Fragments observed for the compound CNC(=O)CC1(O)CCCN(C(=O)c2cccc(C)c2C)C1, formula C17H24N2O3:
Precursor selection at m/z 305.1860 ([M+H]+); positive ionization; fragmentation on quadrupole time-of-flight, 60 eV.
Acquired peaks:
s (over 30%): 105.0708 [C8H9+]
m (5 to 30%): 77.0399 [C6H5+]; 79.0556 [C6H7+]; 96.0816 [C6H10N+]; 103.0552 [C8H7+]; 133.0656 [C9H9O+]
